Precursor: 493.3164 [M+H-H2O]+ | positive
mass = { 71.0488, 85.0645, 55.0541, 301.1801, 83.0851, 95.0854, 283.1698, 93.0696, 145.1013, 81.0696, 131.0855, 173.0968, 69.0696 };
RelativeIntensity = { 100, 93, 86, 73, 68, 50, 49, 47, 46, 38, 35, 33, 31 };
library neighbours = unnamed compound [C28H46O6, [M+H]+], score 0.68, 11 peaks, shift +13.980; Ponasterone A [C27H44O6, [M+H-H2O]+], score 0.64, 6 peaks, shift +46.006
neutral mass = 510.3193
candidate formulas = C28H46O8 (+0.8 ppm), C18H43F4N8O2P (+2.8 ppm), C22H48ClN6O3P (-3.4 ppm); 58 CHNOPSFCl formulas within 5 ppm
formula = C28H46O8
fragments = 85.0645 C5H9O+, 71.0488 C4H7O+, 55.0541 C4H7+
class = Bile acids, alcohols and derivatives
smiles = C(C(C)C(C)(O)CO)C(O)C(C)(O)C1CCC2(O)C3=CC(=O)C4CC(O)C(O)CC4(C)C3CCC12C
instrument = Orbitrap ID-X
collision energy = 60% (normalized)
